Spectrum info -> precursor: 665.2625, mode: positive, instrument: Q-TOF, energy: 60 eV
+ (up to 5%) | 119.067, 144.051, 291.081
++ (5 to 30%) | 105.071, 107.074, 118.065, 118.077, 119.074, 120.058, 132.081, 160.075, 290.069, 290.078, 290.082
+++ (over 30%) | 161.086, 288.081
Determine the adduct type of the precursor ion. [2M+H]+. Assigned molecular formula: C18H21ClN2O2. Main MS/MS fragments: 160.075 C10H10NO+, 132.081 C9H10N+, 118.077 C9H10+, 118.065 C8H8N+, 105.071 C8H9+. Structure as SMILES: C(NC(=O)COc1ccccc1Cl)c1ccc(CN(C)C)cc1.
